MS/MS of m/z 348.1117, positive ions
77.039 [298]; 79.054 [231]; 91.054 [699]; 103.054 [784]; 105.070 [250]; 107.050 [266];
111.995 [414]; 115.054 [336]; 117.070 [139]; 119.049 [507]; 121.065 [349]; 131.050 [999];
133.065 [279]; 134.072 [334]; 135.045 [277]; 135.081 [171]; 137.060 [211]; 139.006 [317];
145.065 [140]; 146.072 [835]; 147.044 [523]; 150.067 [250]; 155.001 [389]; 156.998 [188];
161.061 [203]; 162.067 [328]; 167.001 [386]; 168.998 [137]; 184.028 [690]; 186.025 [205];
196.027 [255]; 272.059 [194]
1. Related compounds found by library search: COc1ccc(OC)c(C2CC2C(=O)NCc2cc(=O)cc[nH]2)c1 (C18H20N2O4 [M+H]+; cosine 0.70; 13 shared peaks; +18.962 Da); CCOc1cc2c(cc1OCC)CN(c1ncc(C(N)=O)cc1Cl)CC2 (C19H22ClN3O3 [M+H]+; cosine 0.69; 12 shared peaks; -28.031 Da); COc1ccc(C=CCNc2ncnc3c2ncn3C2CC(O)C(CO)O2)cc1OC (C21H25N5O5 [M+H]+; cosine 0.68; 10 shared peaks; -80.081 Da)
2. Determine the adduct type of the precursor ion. [M+H]+
3. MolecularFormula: C17H18ClN3O3
4. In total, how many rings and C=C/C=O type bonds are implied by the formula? 10
5. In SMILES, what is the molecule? COc1cc2c(cc1OC)CN(c1ncc(C(N)=O)cc1Cl)CC2
6. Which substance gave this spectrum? 5-chloro-6-(6,7-dimethoxy-1,2,3,4-tetrahydroisoquinolin-2-yl)pyridine-3-carboxamide
7. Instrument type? Bruker timsTOF Pro 2
8. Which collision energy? 60 eV
9. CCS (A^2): 183.8
